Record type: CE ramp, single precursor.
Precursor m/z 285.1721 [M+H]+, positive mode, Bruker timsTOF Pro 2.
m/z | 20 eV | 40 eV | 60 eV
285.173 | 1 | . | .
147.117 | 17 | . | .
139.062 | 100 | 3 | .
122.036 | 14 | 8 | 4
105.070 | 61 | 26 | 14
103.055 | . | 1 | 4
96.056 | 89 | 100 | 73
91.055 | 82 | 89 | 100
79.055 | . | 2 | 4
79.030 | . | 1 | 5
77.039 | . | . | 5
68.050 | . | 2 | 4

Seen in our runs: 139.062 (C5H7N4O+) tops the low-energy scan, 91.055 (C7H7+) tops the high-energy scan.
FRAGMENTS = 147.117 C11H15+, 139.062 C5H7N4O+, 122.036 C5H4N3O+, 105.070 C8H9+, 96.056 C4H6N3+, 91.055 C7H7+
FORMULA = C16H20N4O
SMILES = C(C(C)C)C(NC(=O)Nc1cccnn1)c1ccccc1
